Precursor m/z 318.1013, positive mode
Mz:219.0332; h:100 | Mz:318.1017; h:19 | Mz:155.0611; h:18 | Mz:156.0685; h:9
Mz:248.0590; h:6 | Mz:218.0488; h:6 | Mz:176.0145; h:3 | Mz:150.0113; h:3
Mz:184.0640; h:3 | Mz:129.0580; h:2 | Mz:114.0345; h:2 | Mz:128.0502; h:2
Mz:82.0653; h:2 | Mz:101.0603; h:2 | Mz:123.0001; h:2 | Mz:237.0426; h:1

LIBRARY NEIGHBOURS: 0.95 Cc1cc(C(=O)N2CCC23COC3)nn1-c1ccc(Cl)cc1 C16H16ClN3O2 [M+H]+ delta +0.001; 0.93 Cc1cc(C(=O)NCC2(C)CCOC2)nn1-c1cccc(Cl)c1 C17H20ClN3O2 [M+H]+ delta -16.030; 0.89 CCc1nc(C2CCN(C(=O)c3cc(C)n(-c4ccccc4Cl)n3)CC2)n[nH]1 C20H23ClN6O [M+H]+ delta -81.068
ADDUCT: [M+H]+
NEUTRAL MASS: 317.0931
CANDIDATE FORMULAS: C16H16ClN3O2 (+2.9 ppm), C10H23NO6S2 (-8.4 ppm), C10H15N5O7 (-9.9 ppm); 55 CHNOPSFCl formulas within 10 ppm
FORMULA: C16H16ClN3O2
FRAGMENTS: 219.0332 C11H8ClN2O+, 156.0685 C10H8N2+, 155.0611 C10H7N2+
SMILES: Cc1cc(C(=O)N2CCC23COC3)nn1-c1cccc(Cl)c1
INSTRUMENT: Bruker timsTOF Pro 2
COLLISION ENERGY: 20/40/60 eV combined
CCS: 253.7
